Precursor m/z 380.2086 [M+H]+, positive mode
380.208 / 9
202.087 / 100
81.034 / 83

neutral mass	379.2008
formula	C21H25N5O2
groups	amide; piperidine; furan; pyrimidine
smiles	c1(N2CCCC(NC(=O)c3cc(C)n(Cc4ccco4)c3C)C2)ncccn1
instrument	Bruker timsTOF Pro 2
collision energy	20/40/60 eV combined
ccs	193.4
